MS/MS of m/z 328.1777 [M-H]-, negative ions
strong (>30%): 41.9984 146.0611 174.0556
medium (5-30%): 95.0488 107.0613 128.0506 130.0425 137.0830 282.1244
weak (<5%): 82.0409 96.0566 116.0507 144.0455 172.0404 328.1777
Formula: C17H23N5O2
Smiles: Cc1nc2n(n1)CCN(C(=O)NCc1ccc(C(C)(C)O)cc1)C2
Instrument: Orbitrap ID-X, MSn scans merged into one pseudo-MS2
Collision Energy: NCE 15/20/40/60 merged
